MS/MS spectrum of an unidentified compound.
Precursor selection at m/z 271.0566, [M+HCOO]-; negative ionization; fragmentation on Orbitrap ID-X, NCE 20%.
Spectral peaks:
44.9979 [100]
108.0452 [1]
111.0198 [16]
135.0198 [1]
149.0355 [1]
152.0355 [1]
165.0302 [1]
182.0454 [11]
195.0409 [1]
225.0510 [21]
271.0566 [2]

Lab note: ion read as [M+HCOO]-, so M = 271.0566 - 44.9982 = 226.0584 Da.
How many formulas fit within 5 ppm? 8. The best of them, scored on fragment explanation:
C7H12F2N2O2S -1.6 ppm, 89%
C9H10N2O5 -2.5 ppm, 100%
C5H6F4N6 -2.7 ppm, 90%
m/z 182.0454: C8H8NO4- (C9H10N2O5); unassigned (C5H6F4N6).
Looks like C9H10N2O5 is the answer: fragments fit, -2.5 ppm, RDBE 6.
Fragment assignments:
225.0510 C9H9N2O5-, loss of formic acid from the adduct (CH2O2)
182.0454 C8H8NO4-, loss of C2H3NO3
111.0198 C4H3N2O2-, loss of C6H8O5
Predicted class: Pyrimidines and pyrimidine derivatives
What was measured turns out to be O=c1ccn2c(n1)OC1C(O)C(CO)OC12, i.e. C9H10N2O5.
